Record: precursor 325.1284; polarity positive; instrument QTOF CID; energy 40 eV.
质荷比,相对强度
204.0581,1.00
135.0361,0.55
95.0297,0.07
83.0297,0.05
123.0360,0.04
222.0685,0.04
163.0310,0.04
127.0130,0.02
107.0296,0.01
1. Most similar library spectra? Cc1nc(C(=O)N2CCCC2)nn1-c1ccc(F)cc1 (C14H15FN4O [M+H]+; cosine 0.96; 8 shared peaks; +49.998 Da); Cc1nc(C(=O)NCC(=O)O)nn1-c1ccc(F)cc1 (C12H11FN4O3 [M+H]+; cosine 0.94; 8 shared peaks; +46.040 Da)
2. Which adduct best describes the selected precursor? [M+H]+
3. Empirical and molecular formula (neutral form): C15H15F3N4O
4. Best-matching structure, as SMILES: Cc1nc(C(=O)N(CC(F)F)C2CC2)nn1-c1ccc(F)cc1
5. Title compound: N-cyclopropyl-N-(2,2-difluoroethyl)-1-(4-fluorophenyl)-5-methyl-1H-1,2,4-triazole-3-carboxamide
